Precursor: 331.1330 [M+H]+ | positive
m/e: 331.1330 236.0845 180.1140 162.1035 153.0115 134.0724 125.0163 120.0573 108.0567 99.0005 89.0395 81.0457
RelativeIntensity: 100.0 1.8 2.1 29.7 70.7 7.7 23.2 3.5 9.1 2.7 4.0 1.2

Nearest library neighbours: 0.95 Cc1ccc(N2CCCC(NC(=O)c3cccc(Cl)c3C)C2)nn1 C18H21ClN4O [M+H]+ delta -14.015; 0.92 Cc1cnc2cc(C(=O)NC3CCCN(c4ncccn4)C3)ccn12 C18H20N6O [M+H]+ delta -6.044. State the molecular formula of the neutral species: C17H19ClN4O. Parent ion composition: C17H20ClN4O+. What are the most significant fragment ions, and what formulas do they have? 153.0115 C8H6ClO+; 125.0163 C7H6Cl+; 89.0395 C7H5+. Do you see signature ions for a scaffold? 125.0163 = chlorobenzyl. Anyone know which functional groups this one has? amide, benzene ring, piperidine, aryl chloride. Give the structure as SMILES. Cc1ccc(C(=O)NC2CCCN(c3cccnn3)C2)c(Cl)c1. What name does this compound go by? 2-chloro-4-methyl-N-[1-(pyridazin-3-yl)piperidin-3-yl]benzamide. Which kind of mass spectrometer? Bruker timsTOF Pro 2. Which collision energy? stepped 20/40/60 eV. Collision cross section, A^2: 174.5.
